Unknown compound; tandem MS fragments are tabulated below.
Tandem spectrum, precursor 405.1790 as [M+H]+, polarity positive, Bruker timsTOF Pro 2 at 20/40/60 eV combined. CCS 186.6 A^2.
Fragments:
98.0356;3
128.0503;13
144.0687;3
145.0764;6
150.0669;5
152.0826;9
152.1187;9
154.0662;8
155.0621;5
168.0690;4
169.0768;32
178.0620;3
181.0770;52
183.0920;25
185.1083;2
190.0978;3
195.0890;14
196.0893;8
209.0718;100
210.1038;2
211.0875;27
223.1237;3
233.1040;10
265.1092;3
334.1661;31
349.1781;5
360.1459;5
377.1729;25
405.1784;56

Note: [M+H]+ assumed; M = 405.1790 - 1.0073 = 404.1717 Da.
There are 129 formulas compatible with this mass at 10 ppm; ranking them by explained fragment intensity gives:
C20H20N8O2 +2.0 ppm, 100%
C18H25N6O3P -2.1 ppm, 100%
C22H23F3N2O2 +1.4 ppm, 97%
C17H21FN8O3 -0.8 ppm, 93%
Rather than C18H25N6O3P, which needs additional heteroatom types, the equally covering C20H20N8O2 is selected (+2.0 ppm, RDBE 15).
Product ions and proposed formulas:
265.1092 C15H13N4O+, loss of C5H8N4O
195.0890 C8H11N4O2+, loss of C12H10N4
178.0620 C8H8N3O2+, loss of C12H13N5
152.0826 C7H10N3O+, loss of C13H11N5O
150.0669 C7H8N3O+, loss of C13H13N5O
128.0503 C9H6N+, loss of C11H15N7O2
Q: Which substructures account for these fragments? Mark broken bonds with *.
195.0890 *C(=O)N1CCCC(c2nc(=O)[nH][nH]2)C1
152.0826 *CCCC(C*)c1nc(=O)[nH][nH]1
150.0669 *CCCC(C*)c1nc(=O)[nH][nH]1
128.0503 *c1cccc2cccnc12
Structure: Cc1c(C(=O)N2CCCC(c3nc(=O)[nH][nH]3)C2)nnn1-c1cccc2cccnc12 (C20H20N8O2).
